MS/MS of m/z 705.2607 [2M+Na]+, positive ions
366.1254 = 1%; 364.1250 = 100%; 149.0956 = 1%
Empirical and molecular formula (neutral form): C16H18F3N3O2. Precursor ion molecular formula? C32H36F6N6NaO4+. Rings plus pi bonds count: 8. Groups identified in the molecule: amide, benzene ring, pyrazole, trifluoromethyl. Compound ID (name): N-[(2-ethoxy-4-methylphenyl)methyl]-1-(2,2,2-trifluoroethyl)-1H-pyrazole-4-carboxamide. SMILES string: CCOc1cc(C)ccc1CNC(=O)c1cnn(CC(F)(F)F)c1. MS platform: Bruker timsTOF Pro 2. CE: 60 eV. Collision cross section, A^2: 249.9.
